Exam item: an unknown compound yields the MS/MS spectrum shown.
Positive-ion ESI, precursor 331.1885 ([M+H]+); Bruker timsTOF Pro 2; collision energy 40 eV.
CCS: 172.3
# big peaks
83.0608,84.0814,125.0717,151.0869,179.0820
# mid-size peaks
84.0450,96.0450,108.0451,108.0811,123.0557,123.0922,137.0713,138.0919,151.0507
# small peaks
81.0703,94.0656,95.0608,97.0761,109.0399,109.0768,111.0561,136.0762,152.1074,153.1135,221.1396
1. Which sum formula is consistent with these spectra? C16H22N6O2
2. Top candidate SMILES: O=C(CCCc1nc(C2CC2)no1)N1CCCC(n2cncn2)C1
